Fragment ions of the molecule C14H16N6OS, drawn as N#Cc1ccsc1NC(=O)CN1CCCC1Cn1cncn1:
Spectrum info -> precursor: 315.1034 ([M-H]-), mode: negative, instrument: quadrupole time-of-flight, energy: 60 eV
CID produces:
(68.026 61.4) C2H2N3-, (89.015 46.1) C5HN2-, (89.020 5.8), (121.994 100.0) C5H2N2S-, (123.002 2.4) C5H3N2S-
Ion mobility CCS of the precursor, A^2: 172.1
